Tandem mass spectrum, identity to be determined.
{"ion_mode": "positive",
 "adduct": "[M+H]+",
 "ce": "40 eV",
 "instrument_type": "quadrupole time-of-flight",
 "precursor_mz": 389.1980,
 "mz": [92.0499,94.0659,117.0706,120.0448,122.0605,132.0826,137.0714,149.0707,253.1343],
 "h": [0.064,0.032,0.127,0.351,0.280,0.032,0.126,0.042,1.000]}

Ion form [M+H]+; neutral M computed as 389.1980 - 1.0073 = 388.1907.
Elemental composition C23H24N4O2 (+2.1 ppm, RDBE 14), picked from 88 formulas within 10 ppm.
Fragment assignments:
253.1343 C16H17N2O+, loss of C7H8N2O
149.0707 C8H9N2O+, loss of C15H16N2O
137.0714 C7H9N2O+, loss of C16H16N2O
132.0826 C9H10N+, loss of C14H15N3O2
122.0605 C7H8NO+, loss of C16H17N3O
120.0448 C7H6NO+, loss of C16H19N3O
117.0706 C9H9+, loss of C14H16N4O2
94.0659 C6H8N+, loss of C17H17N3O2
92.0499 C6H6N+, loss of C17H19N3O2
These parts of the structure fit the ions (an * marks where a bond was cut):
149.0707 *CNC(=O)c1ccc(C)nc1
117.0706 *Cc1ccc(C(*)C)cc1
The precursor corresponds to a C23H24N4O2 species with structure Cc1ccc(C(=O)NCc2ccc(C(C)NC(=O)c3ccc(C)nc3)cc2)cn1.
